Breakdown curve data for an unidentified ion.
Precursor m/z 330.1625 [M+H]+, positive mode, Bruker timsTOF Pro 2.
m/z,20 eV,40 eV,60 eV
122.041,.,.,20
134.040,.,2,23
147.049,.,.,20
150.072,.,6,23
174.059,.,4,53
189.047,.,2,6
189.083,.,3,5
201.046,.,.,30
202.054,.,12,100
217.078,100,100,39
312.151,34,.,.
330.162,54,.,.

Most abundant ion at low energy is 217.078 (C12H10FN2O+); at high energy it is 202.054 (C11H7FN2O+).
Fragments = 312.151 C18H19FN3O+, 217.078 C12H10FN2O+, 202.054 C11H7FN2O+, 201.046 C11H6FN2O+, 174.059 C10H7FN2+
Formula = C18H20FN3O2
Smiles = CCc1c(C(=O)N2CC(O)C3(CC3)C2)cnn1-c1ccc(F)cc1
